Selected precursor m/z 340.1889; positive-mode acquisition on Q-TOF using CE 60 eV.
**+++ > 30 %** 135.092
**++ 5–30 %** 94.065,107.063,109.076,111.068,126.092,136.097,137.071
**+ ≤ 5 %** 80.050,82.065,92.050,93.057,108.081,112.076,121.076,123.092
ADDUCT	[M+H]+
FORMULA	C17H21N7O
SMILES	COC1CN(Cc2ncnn2-c2ccccc2)CC1c1cn(C)nn1
